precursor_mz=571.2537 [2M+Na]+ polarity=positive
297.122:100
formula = C15H18N2O3
instrument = Bruker timsTOF Pro 2
collision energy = 40 eV
ccs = 238.8
